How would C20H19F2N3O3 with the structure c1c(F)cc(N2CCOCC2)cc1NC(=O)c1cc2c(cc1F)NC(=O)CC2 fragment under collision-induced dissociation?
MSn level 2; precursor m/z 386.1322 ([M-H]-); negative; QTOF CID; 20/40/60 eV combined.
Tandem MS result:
abundant: 386.131 [C20H18F2N3O3-] / 164.052 [C9H7FNO-]. less abundant: 162.035 / 144.045 [C9H6NO-]. low abundance: 146.041 [C9H5FN-] / 134.042 [C8H5FN-].
